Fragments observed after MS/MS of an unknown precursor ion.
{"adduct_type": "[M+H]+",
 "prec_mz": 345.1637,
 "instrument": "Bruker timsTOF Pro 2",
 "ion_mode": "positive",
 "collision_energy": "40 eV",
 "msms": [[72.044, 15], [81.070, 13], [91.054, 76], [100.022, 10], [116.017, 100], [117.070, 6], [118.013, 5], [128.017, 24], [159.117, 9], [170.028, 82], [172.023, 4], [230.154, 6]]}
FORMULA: C19H24N2O2S
SMILES: Cc1csc(=O)n1CCC(=O)NCC1(c2ccccc2)CCCC1
